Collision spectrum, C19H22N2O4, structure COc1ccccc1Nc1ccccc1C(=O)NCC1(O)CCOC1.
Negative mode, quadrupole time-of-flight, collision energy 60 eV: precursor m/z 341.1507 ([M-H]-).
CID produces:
93.035:7[C6H5O-] 107.039:15[C6H5NO-] 120.045:7[C7H6NO-] 134.025:14 154.066:15[C11H8N-] 166.066:12[C12H8N-] 181.054:25[C12H7NO-] 182.062:100[C12H8NO-] 184.077:24[C12H10NO-] 209.071:8[C13H9N2O-] 210.056:31[C13H8NO2-] 239.084:8[C14H11N2O2-]
CCS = 183.0
